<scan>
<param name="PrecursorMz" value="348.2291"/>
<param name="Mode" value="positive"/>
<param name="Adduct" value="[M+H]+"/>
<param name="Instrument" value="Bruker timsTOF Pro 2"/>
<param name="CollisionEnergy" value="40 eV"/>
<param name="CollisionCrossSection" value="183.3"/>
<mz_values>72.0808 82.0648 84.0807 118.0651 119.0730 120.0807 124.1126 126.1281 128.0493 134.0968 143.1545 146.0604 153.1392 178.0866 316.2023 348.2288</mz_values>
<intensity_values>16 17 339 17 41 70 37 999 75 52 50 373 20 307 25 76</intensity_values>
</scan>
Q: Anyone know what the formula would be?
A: C19H29N3O3
Q: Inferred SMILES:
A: COC(=O)NC(Cc1ccccc1)C(=O)NC1CCN(C(C)C)CC1
